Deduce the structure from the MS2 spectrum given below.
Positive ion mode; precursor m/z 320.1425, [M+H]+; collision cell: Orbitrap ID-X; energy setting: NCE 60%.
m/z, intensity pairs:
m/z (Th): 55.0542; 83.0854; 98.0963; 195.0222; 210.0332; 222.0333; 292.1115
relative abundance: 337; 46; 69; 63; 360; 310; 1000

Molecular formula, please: C16H21N3O2S. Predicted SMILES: CCOC(=O)c1sc2ncnc(N3CCCC(C)C3)c2c1C.
